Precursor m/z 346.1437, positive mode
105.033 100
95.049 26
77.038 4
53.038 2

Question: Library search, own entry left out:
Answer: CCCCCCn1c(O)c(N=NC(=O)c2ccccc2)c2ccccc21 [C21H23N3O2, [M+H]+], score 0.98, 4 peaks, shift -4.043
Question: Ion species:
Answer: [M+H]+
Question: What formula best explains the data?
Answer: C22H19NO3
Question: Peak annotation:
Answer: 105.033 C7H5O+; 95.049 C6H7O+; 77.038 C6H5+
Question: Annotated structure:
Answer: CCOC(=O)c1ccc(N(C(=O)c2ccccc2)c2ccccc2)cc1
Question: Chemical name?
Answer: ethyl 4-(benzoylanilino)benzoate
Question: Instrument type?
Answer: Orbitrap ID-X
Question: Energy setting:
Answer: NCE 60
